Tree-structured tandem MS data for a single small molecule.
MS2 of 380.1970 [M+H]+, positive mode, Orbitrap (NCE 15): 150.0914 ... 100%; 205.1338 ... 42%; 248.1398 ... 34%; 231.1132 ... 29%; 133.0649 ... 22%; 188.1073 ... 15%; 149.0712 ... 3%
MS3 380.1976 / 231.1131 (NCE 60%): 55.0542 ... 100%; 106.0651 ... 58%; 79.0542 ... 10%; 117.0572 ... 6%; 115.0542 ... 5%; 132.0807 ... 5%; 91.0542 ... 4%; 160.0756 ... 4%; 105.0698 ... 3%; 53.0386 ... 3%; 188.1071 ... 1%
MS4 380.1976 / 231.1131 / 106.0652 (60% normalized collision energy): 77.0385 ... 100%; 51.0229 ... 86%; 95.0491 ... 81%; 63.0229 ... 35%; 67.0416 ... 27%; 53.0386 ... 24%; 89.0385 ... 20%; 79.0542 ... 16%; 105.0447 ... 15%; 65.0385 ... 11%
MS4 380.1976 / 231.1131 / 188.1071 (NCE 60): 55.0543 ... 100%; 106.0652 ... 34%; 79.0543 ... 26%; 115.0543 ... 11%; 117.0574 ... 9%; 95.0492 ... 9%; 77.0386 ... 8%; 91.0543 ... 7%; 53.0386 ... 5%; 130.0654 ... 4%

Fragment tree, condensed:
C22H26N3O3+, minus C9H11NO gives C13H15N2O2+, minus C6H7NO2 gives C7H8N+
C22H26N3O3+, minus C9H11NO gives C13H15N2O2+, minus CHNO gives C12H14NO+
- Elemental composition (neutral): C22H25N3O3
- Enter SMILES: N(Cc1cccc(NC(=O)C2CCC2)c1)C(=O)NC1c2ccccc2CC1O
